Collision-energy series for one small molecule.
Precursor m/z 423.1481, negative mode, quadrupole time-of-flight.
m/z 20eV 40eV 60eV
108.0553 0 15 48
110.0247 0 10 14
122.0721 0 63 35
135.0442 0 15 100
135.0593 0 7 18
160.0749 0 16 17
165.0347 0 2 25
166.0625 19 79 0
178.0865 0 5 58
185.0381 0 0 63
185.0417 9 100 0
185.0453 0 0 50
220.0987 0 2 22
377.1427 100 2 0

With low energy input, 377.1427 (C18H19F2N4O3-) is the prominent product ion; with high energy input, 135.0442 (C8H7O2-) is.
Q: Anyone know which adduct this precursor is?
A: [M+HCOO]-
Q: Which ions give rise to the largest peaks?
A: 377.1427 C18H19F2N4O3-; 185.0417 C9H7F2O2-; 178.0865 C10H12NO2-; 166.0625 C7H8N3O2-; 160.0749 C10H10NO-; 135.0442 C8H7O2-; 122.0721 C6H8N3-; 110.0247 C5H4NO2-
Q: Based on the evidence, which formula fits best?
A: C18H20F2N4O3
Q: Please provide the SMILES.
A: O=C(Cn1cc(C2CC2)nn1)N1CCOC(c2cccc(OC(F)F)c2)C1
